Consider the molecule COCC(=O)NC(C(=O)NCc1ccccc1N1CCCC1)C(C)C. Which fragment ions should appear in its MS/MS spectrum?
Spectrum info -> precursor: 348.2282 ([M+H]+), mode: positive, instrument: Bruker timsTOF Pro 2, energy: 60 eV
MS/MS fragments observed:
MEDIUM (5–30 %)	158.097 [C11H12N+] 117.058 [C8H7N+] 84.080 [C5H10N+] 130.066 [C9H8N+] 106.066 [C7H8N+] 144.081 [C10H10N+] 132.081 [C9H10N+] 148.113 [C10H14N+]
TALL (> 30 %)	160.112 [C11H14N+] 118.066 [C8H8N+] 91.055 [C7H7+]
